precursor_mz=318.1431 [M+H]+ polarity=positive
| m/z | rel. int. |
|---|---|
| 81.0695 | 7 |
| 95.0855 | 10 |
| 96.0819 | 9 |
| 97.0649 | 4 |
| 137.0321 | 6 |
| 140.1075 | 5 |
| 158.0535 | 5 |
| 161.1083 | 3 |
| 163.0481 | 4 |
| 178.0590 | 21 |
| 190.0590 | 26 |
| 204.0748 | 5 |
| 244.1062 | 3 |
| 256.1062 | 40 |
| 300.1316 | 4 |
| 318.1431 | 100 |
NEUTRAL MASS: 317.1351
CANDIDATE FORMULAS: C11H19F4N3O3 (-1.4 ppm), C14H18F3N3O2 (+2.2 ppm), C9H25ClN5O3P (-8.0 ppm); 40 CHNOPSFCl formulas within 10 ppm
FORMULA: C14H18F3N3O2
SMILES: Cc1nc(N2CCCC(CCC(=O)O)C2)cc(C(F)(F)F)n1
NAME: 3-{1-[2-methyl-6-(trifluoromethyl)pyrimidin-4-yl]piperidin-3-yl}propanoic acid
INSTRUMENT: Bruker timsTOF Pro 2
COLLISION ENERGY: 40 eV
CCS: 168.8
